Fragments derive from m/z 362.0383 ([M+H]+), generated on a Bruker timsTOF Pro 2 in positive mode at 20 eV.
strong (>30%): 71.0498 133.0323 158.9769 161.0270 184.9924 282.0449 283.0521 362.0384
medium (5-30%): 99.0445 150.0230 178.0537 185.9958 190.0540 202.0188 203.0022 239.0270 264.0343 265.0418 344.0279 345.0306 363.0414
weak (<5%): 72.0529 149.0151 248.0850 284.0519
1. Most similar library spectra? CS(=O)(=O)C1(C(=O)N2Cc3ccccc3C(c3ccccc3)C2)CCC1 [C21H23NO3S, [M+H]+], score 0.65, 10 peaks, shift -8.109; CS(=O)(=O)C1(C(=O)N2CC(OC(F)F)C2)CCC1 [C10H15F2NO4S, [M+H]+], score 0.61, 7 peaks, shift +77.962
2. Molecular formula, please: C15H17Cl2NO3S
3. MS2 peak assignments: 344.0279 C15H16Cl2NO2S+; 282.0449 C14H14Cl2NO+; 264.0343 C14H12Cl2N+; 190.0540 C7H12NO3S+; 184.9924 C9H7Cl2+; 161.0270 C6H9O3S+; 158.9769 C7H5Cl2+; 133.0323 C5H9O2S+
4. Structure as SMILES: CS(=O)(=O)C1(C(=O)NC2CC2c2ccc(Cl)cc2Cl)CCC1
